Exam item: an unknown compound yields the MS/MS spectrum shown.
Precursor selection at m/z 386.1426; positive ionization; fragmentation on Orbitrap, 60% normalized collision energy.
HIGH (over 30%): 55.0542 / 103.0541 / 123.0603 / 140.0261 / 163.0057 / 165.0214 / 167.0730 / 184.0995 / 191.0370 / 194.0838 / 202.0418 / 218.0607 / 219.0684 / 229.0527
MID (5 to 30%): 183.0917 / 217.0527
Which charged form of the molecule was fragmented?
[M+H]+
Q: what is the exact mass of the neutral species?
385.1357
Precursor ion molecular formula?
C21H22ClFN3O+
Annotate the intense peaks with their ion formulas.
229.0527 C13H10ClN2+; 219.0684 C12H12ClN2+; 167.0730 C12H9N+; 123.0603 C8H8F+; 55.0542 C4H7+
Annotation, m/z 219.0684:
C12H12ClN2+
Fragment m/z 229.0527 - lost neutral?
C8H12FNO
Formula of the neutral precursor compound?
C21H21ClFN3O
Ring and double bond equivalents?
12
Which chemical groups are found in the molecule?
amide, aniline nitrogen, nitrile, benzene ring, piperidine, aryl fluoride, aryl chloride
Suggested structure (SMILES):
N#Cc1cc(Cl)ccc1N1CCC(C(=O)NCCc2ccccc2F)CC1
